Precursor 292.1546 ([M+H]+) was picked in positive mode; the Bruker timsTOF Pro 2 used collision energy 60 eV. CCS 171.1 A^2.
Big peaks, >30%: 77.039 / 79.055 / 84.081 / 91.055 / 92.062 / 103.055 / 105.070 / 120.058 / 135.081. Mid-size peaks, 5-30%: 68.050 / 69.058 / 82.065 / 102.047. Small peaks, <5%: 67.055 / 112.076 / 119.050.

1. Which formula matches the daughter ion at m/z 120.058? C8H8O+
2. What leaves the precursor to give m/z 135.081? C7H11NO3
3. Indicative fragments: 91.055 = benzyl/tropylium, 77.039 = phenyl
4. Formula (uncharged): C16H21NO4
5. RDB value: 7
6. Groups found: carboxylic acid, amide, methoxy, benzene ring, pyrrolidine
7. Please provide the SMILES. COc1cc(CC(=O)N2CCC(C)(C(=O)O)C2)ccc1C
